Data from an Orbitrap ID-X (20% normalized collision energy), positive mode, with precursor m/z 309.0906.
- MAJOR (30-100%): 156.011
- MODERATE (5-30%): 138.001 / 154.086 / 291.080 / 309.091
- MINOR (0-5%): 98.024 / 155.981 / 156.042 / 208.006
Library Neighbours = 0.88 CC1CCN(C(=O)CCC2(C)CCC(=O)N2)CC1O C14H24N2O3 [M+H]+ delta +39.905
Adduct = [M+H]+
Formula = C14H16N2O4S
Fragments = 291.080 C14H15N2O3S+, 208.006 C9H6NO3S+, 156.011 C6H6NO2S+, 154.086 C8H12NO2+, 138.001 C6H4NOS+
Neutral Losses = H2O (water) to 291.080
Smiles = CCCCN1C(=O)CC(Sc2ncccc2C(=O)O)C1=O
